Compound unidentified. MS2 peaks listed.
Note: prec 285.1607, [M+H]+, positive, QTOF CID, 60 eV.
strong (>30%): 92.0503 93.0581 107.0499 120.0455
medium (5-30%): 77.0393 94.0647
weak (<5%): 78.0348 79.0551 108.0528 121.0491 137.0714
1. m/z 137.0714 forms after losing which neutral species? C10H12O
2. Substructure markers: 107.0499 = hydroxybenzyl, 77.0393 = phenyl
3. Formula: C17H20N2O2
4. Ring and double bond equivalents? 9
5. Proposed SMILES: CC(CCc1ccc(O)cc1)NC(=O)Cc1cccnc1
